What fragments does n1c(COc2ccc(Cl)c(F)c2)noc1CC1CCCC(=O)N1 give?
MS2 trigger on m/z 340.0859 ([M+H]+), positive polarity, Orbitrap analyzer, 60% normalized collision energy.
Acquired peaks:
209.0672 2; 183.9962 3; 166.0537 11; 165.0459 5 <C8H6FN2O+>; 159.9960 2; 156.9961 2;
138.0348 5; 98.0598 100 <C5H8NO+>; 70.0648 39 <C4H8N+>; 55.0540 9 <C4H7+>; 55.0176 98 <C3H3O+>
